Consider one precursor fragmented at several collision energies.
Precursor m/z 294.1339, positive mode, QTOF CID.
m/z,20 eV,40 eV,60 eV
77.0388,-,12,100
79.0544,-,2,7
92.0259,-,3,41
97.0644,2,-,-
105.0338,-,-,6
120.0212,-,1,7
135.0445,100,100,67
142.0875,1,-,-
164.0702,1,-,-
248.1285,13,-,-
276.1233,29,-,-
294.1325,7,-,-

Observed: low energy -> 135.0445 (C8H7O2+) base peak; high energy -> 77.0388 (C6H5+) base peak.
Which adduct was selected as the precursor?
[M+H]+
What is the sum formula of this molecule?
C15H19NO5
In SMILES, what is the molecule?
COc1ccccc1C(=O)NCC1(C(=O)O)CCOCC1
